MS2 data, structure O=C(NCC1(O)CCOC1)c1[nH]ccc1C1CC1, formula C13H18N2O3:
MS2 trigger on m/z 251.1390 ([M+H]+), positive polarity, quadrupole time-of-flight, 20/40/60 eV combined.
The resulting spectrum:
[77.039 20.6][C6H5+]  [79.055 24.5]
[83.050 5.4][C5H7O+]  [106.066 100.0][C7H8N+]
[134.061 64.3][C8H8NO+]  [163.087 9.8][C9H11N2O+]
[233.130 5.2][C13H17N2O2+]  [251.140 8.0][C13H19N2O3+]
Ion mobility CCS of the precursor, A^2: 155.4
